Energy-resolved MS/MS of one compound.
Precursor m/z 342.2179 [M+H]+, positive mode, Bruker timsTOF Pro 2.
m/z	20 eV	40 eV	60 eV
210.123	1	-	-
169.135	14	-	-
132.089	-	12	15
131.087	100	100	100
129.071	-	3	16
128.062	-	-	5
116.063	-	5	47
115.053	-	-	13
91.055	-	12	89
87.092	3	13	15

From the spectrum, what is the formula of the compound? C20H27N3O2. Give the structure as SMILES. O=C(NCc1ccc2c(c1)CCC2)N1CCN(C(=O)C2CCC2)CC1.
